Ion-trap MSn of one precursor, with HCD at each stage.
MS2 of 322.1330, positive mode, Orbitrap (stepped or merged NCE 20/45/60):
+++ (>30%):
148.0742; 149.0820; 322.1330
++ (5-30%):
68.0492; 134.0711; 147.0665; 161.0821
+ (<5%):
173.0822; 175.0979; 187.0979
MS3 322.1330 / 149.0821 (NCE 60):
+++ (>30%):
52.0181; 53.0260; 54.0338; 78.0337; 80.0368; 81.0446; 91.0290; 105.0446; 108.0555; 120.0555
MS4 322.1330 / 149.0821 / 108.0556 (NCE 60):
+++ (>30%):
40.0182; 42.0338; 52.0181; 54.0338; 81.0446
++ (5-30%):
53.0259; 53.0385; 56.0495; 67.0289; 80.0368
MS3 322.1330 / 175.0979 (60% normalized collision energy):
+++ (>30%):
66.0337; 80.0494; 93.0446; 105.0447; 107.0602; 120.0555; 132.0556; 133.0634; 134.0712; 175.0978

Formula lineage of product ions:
C14H20N5O2S+, minus C7H11NO2S gives C7H9N4+, minus C2H3N gives C5H6N3+
C14H20N5O2S+, minus C5H9NO2S gives C9H11N4+
Question: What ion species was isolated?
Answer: [M+H]+
Question: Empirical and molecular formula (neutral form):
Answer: C14H19N5O2S
Question: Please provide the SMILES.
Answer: Cc1cc2c(N3CCN(S(=O)(=O)C4CC4)CC3)nccn2n1
